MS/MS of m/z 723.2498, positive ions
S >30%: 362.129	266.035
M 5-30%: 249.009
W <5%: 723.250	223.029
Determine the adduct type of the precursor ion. [2M+H]+
Formula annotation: C16H19N5O3S
Instrument: Bruker timsTOF Pro 2
Energy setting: stepped 20/40/60 eV
CCS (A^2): 281.8
